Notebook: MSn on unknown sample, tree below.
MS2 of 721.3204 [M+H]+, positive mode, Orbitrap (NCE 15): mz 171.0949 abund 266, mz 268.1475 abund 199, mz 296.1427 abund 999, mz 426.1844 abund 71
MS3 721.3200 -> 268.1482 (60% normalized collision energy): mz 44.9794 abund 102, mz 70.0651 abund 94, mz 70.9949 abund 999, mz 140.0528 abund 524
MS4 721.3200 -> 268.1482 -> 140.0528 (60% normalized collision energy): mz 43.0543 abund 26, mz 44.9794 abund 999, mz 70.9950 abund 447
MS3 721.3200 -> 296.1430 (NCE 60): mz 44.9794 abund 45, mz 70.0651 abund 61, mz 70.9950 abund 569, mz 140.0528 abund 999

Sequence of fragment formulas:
C37H49N6O5S2+ -(C24H27N3O4S)-> C13H22N3OS+ -(C6H12N2O)-> C7H10NS+
C37H49N6O5S2+ -(C23H27N3O3S)-> C14H22N3O2S+
Molecular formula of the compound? C37H48N6O5S2
What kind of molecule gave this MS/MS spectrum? Amino acids, peptides, and analogues
Give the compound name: ritonavir
Annotation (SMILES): CC(C)c1nc(CN(C)C(=O)NC(C(=O)NC(Cc2ccccc2)CC(O)C(Cc2ccccc2)NC(=O)OCc2cncs2)C(C)C)cs1
